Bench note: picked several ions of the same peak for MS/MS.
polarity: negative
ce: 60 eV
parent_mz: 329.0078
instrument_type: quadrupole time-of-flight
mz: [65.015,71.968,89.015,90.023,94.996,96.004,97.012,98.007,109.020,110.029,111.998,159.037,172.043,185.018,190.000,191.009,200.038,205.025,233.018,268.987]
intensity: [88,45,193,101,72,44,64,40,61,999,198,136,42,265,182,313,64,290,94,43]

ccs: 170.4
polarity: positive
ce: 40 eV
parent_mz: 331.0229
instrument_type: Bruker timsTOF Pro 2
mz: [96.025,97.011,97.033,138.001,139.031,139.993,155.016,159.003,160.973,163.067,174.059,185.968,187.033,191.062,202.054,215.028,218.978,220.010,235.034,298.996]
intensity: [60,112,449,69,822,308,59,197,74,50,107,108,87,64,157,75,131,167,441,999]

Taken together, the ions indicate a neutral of 330.0151 from 329.0078 as [M-H]-, 330.0156 from 331.0229 as [M+H]+.
{"formula": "C12H11FN2O4S2", "fragments": "from the [M+H]+ precursor, 298.996 C11H8FN2O3S2+, 218.978 C7H7O4S2+, 160.973 C5H5O2S2+, 159.003 C5H4FN2OS+, 139.993 C6H4O2S+", "smiles": "COC(=O)c1scc(C)c1S(=O)(=O)Nc1ccncc1F"}
